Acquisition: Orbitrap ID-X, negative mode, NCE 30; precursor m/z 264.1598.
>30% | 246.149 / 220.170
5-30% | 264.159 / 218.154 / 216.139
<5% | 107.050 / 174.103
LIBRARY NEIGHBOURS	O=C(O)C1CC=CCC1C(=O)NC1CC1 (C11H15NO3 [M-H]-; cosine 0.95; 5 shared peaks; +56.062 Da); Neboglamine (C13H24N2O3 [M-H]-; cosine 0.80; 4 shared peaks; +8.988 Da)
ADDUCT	[M-H]-
FORMULA	C15H23NO3
NEUTRAL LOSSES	H2O (water) to 246.149, CO2 (carbon dioxide) to 220.170, CH2O2 (formic acid (or H2O + CO)) to 218.154
SMILES	CC1CCC(NC(=O)C2CC=CCC2C(=O)O)CC1
